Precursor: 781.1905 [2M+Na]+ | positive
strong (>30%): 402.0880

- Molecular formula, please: C20H17N3O3S
- Instrument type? Bruker timsTOF Pro 2
- Energy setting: 20/40/60 eV combined
- CCS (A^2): 247.8
